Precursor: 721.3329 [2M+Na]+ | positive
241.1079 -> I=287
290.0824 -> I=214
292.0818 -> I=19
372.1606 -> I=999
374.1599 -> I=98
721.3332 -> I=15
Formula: C19H27NO3S
Smiles: O=C(COCC1CC1)Nc1cccc(CS(=O)C2CCCCC2)c1
Instrument: Bruker timsTOF Pro 2
Collision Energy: stepped 20/40/60 eV
Ccs: 276.2
